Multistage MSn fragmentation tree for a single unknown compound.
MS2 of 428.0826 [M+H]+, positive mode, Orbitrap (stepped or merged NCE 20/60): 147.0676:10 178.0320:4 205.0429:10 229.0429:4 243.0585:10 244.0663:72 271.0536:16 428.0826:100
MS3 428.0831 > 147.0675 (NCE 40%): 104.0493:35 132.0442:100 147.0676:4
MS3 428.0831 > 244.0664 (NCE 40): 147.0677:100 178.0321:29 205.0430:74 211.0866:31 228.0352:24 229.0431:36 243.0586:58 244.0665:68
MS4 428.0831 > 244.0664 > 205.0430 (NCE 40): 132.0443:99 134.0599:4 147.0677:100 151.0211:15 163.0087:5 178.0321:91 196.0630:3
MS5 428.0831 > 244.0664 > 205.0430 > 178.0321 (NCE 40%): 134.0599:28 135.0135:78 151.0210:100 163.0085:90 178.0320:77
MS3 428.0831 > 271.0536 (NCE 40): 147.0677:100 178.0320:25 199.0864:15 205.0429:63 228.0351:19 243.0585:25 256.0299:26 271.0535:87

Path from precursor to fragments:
C21H19ClN3O3S+ -(C7H8ClNO)-> C14H11N2O2S+
So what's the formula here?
C21H18ClN3O3S
Which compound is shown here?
N-(3-chloro-4-methoxyphenyl)-2-[6-(4-methoxyphenyl)imidazo[2,1-b][1,3]thiazol-3-yl]acetamide
Annotation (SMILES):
n12cc(-c3ccc(OC)cc3)nc1scc2CC(=O)Nc1ccc(OC)c(Cl)c1
